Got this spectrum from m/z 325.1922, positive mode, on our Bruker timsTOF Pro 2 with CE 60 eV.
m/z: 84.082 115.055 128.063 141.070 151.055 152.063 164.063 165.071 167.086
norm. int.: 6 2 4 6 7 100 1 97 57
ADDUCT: [M+H]+
FORMULA: C20H24N2O2
SMILES: O=C(COC1CCNCC1)NC(c1ccccc1)c1ccccc1
